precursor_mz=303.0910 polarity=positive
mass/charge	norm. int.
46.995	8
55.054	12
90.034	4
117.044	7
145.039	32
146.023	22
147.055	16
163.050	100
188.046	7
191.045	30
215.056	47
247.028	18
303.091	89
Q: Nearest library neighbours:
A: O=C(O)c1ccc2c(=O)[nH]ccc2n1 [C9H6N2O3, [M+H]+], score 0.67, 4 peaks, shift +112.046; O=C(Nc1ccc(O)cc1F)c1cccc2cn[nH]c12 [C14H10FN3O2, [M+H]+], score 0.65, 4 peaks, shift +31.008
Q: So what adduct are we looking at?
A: [M+H]+
Q: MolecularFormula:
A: C14H14N4O2S
Q: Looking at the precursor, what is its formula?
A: C14H15N4O2S+
Q: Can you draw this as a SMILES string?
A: CCCCSc1nc(=O)c2nc3ccccc3c(=O)n2[nH]1
Q: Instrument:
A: Orbitrap ID-X
Q: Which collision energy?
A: stepped or merged NCE 20/30/60
